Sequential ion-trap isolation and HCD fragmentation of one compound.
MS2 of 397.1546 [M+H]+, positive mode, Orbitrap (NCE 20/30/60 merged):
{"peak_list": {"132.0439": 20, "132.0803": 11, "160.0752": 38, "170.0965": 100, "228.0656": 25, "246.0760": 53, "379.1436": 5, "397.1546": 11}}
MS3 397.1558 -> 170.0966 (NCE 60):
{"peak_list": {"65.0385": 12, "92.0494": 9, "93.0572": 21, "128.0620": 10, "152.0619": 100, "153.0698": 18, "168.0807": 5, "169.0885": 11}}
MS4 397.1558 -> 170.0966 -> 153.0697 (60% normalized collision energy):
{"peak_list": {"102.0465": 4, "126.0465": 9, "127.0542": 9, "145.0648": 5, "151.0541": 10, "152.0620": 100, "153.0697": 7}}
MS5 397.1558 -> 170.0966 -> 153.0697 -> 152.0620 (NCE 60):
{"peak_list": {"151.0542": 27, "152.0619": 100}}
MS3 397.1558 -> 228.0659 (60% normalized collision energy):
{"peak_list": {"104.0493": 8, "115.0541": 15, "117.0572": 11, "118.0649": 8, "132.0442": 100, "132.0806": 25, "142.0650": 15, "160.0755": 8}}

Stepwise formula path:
C25H21N2O3+ -(C13H9NO3)-> C12H12N+ -(H3N)-> C12H9+ -(H)-> C12H8+
C25H21N2O3+ -(C12H11N)-> C13H10NO3+
{"formula": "C25H20N2O3", "smiles": "Oc1c(C(=O)Nc2ccccc2-c2ccccc2)c(=O)n2c3c(cccc13)CCC2"}
